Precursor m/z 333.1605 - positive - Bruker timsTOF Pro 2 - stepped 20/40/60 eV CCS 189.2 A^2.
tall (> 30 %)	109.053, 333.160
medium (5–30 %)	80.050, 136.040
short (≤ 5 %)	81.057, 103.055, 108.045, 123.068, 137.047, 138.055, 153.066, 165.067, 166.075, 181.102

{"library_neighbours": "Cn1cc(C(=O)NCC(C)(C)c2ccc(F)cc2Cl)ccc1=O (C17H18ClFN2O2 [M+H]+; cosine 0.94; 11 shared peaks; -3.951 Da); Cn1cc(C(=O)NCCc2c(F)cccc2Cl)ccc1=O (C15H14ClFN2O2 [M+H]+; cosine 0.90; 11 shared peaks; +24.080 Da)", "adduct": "[M+H]+", "neutral_mass": "332.1525", "formula": "C21H20N2O2", "fragments": "136.040 C7H6NO2+; 109.053 C6H7NO+; 80.050 C5H6N+", "smiles": "Cn1cc(C(=O)NCC(c2ccccc2)c2ccccc2)ccc1=O", "name": "N-(2,2-diphenylethyl)-1-methyl-6-oxo-1,6-dihydropyridine-3-carboxamide"}
